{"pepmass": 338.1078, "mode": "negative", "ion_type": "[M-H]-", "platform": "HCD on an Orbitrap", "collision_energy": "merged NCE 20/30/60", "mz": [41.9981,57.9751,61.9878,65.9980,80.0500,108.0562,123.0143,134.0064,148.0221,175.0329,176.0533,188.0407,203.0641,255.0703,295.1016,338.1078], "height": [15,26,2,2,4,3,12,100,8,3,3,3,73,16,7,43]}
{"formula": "C17H17N5OS", "smiles": "Cc1ncc(NC(=O)N(Cc2nc3ccccc3s2)C2CC2)cn1"}
